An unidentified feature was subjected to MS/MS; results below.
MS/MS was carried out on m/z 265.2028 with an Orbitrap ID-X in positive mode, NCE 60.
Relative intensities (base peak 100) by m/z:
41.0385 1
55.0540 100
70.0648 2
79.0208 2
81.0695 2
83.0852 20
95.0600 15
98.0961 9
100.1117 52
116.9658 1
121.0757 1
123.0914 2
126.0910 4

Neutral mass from [M+H]+: 265.2028 - 1.0073 = 264.1955 Da.
With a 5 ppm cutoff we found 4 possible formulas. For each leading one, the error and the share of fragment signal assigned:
C14H24N4O +1.9 ppm, 99%
C11H25FN4O2 -2.4 ppm, 87%
C12H29N2O2P -4.3 ppm, 87%
C13H29ClN2O -5.0 ppm, 25%
Assigned: C14H24N4O; ppm error +1.9; rings + double bonds 5.
Given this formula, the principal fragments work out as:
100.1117 C6H14N+, loss of C8H11N3O
98.0961 C6H12N+, loss of C8H13N3O
95.0600 C5H7N2+, loss of C9H18N2O
83.0852 C6H11+, loss of C8H14N4O
55.0540 C4H7+, loss of C10H18N4O
Product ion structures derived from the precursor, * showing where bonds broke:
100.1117 *N1CCCCC1C
98.0961 *N1CCCCC1C
95.0600 *Cc1cn[nH]c1C
83.0852 *CCCCC(*)C
Result: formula C14H24N4O, SMILES C1(C)CCCCN1C(=O)NCCCc1cn[nH]c1C
